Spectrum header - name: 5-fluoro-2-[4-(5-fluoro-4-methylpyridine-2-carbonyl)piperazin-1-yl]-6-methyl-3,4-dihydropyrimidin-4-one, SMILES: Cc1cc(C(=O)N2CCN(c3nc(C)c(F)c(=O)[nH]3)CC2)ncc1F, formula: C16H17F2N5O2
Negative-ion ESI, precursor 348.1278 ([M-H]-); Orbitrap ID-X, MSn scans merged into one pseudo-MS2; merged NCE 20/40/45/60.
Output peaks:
Mass;norm. int.
348.1268;999
168.0576;899
67.0300;753
194.0732;624
41.9982;484
153.0463;297
166.0420;118
93.0457;50
